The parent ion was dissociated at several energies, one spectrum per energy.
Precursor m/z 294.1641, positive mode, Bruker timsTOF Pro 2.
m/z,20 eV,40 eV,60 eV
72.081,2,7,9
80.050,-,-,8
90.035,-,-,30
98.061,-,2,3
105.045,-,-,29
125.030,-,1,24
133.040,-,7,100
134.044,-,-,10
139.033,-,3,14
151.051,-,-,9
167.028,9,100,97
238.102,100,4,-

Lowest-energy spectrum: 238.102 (C11H16N3OS+) on top. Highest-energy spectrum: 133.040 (C7H5N2O+) on top.
What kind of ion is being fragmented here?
[M+H]+
Empirical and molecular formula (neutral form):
C15H23N3OS
Inferred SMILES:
c1c(CNC(=O)N2CCCC2)ccnc1SC(C)(C)C
